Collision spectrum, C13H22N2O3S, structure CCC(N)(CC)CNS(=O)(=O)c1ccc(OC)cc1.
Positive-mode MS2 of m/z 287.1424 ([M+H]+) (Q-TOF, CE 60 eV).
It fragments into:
77.0389	81	C6H5+
79.0545	3	C6H7+
84.0811	3	C5H10N+
92.0261	100	C6H4O+
95.0497	13	C6H7O+
107.0497	11	C7H7O+
123.0450	14
CCS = 169.0
